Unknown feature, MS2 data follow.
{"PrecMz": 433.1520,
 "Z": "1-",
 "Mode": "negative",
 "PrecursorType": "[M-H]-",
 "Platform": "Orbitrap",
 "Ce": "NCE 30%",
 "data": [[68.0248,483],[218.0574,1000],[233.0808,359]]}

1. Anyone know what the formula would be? C23H22N4O5
2. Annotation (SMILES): COc1cc(OC)c2c(C)c(CC(=O)Nc3ccc(Cn4cncn4)cc3)c(=O)oc2c1
